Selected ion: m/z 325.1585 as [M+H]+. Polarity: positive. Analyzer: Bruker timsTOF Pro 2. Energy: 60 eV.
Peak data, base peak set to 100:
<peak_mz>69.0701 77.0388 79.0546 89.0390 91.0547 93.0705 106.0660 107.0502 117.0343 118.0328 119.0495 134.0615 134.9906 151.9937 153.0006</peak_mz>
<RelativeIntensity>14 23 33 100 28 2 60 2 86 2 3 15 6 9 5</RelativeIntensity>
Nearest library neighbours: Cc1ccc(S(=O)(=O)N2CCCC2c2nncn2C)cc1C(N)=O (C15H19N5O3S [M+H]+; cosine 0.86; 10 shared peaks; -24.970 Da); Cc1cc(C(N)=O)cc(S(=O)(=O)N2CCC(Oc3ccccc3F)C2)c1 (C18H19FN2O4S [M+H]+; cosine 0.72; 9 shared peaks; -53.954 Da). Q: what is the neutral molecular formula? C16H24N2O3S. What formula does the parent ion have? C16H25N2O3S+. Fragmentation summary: 117.0343 C8H5O+, 106.0660 C7H8N+, 91.0547 C7H7+, 89.0390 C7H5+, 79.0546 C6H7+. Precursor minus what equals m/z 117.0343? C8H20N2O2S. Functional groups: amide; sulfonamide; benzene ring. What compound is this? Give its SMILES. Cc1ccc(S(N)(=O)=O)c(C(=O)NC2CCC(C)(C)CC2)c1.
